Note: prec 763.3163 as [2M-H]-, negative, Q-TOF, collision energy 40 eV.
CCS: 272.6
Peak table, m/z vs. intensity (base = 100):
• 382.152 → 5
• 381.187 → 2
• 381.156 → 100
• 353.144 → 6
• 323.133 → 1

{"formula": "C18H21F3N4O2", "smiles": "O=C(CC1CCC(C(F)(F)F)CC1)Nc1ccc(-n2cc(CO)nn2)cc1"}
